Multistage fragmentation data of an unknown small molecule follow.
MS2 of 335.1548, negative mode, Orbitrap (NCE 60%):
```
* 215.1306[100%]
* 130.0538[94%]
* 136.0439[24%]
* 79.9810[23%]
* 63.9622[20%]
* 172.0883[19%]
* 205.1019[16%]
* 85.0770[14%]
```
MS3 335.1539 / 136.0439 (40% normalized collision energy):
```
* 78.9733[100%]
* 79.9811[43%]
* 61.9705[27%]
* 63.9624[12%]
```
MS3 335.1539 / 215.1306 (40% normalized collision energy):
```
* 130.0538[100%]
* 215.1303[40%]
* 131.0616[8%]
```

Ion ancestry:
C16H23N4O2S-, minus C12H13N3 gives C4H10NO2S-
C16H23N4O2S-, minus C4H8O2S gives C12H15N4-
Question: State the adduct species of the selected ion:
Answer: [M-H]-
Question: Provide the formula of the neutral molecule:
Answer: C16H24N4O2S
Question: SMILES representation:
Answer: CCCCS(=O)(=O)N1CCN(Cc2nc3ccccc3[nH]2)CC1
